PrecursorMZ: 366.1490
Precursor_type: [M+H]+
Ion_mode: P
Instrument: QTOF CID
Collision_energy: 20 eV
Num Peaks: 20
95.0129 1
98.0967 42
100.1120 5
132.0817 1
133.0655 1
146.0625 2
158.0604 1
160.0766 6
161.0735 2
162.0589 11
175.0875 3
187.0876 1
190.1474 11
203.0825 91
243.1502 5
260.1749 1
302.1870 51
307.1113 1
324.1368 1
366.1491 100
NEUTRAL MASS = 365.1409
PRECURSOR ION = C17H24N3O4S+
FRAGMENTS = 203.0825 C11H11N2O2+; 162.0589 C6H12NO2S+; 160.0766 C10H10NO+; 100.1120 C6H14N+; 98.0967 C6H12N+
FORMULA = C17H23N3O4S
RDBE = 8
GROUPS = imide, aniline nitrogen, sulfonamide, benzene ring, piperidine
SMILES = CC1CCN(S(=O)(=O)Nc2ccc(C3CC(=O)NC(=O)C3)cc2)CC1
NAME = N-[4-(2,6-dioxopiperidin-4-yl)phenyl]-4-methylpiperidine-1-sulfonamide
